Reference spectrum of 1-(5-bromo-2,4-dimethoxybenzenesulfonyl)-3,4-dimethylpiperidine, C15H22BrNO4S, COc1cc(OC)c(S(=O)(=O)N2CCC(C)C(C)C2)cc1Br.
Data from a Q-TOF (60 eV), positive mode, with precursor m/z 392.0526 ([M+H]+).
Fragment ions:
m/e	RA (%)	annotation
78.0468	100	C6H6+
154.9497	53	C6H4Br+
108.0576	36	C7H8O+
169.9371	35	C6H3BrO+
124.0520	31
77.0386	22	C6H5+
184.9243	20
112.1129	18	C7H14N+
109.0283	18
CCS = 179.7
